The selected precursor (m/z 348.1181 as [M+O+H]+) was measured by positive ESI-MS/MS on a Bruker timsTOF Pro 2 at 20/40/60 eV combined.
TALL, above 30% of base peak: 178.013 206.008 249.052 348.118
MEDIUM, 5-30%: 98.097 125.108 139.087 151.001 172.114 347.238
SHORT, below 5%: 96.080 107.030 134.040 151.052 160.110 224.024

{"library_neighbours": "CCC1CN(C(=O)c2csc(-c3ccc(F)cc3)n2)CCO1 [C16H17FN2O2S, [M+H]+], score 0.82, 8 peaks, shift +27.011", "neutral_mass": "331.1155", "formula": "C17H18FN3OS", "smiles": "O=C(c1cnc(-c2ccccc2F)s1)N1CCN2CCC1CC2"}
